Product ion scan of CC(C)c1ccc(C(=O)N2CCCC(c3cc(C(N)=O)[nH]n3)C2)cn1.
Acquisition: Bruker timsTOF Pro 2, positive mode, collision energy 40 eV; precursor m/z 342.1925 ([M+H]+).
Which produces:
msms = [(148.077, 100), (325.166, 23), (120.082, 15), (79.055, 4), (92.051, 2), (146.061, 2)]
